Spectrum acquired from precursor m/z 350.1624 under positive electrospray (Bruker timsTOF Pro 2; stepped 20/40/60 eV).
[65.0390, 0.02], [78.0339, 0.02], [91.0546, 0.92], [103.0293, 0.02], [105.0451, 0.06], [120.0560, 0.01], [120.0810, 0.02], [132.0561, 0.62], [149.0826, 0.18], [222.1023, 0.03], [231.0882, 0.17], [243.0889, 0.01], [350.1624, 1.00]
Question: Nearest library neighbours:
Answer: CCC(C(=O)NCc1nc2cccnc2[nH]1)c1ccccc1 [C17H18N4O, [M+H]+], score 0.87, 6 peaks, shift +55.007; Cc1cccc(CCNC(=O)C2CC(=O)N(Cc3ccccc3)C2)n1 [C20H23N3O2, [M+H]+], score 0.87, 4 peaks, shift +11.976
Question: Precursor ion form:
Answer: [M+H]+
Question: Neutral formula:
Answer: C19H19N5O2
Question: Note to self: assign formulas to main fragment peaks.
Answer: 149.0826 C7H9N4+; 132.0561 C7H6N3+; 91.0546 C7H7+
Question: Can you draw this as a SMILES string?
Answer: O=C(NCc1nc2cccnc2[nH]1)C1CC(=O)N(Cc2ccccc2)C1
